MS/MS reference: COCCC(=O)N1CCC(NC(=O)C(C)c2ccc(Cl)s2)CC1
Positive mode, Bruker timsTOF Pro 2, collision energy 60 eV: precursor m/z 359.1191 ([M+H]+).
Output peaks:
78.940 2
82.066 4 C5H8N+
84.082 19 C5H10N+
101.016 2
109.011 27 C6H5S+
110.019 36 C6H6S+
144.988 100 C6H6ClS+
